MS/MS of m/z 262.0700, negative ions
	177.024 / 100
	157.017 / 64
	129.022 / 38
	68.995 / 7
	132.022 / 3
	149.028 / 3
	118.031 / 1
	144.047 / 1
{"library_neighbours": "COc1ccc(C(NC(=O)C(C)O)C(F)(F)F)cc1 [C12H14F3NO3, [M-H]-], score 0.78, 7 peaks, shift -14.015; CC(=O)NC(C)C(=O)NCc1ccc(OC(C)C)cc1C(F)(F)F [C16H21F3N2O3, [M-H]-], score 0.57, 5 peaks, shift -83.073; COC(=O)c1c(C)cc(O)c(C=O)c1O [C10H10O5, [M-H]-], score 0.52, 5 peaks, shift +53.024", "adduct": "[M-H]-", "formula": "C11H12F3NO3", "fragments": "68.995 CF3-", "smiles": "COc1ccc(C(NC(=O)CO)C(F)(F)F)cc1", "instrument": "Bruker timsTOF Pro 2", "collision_energy": "40 eV"}
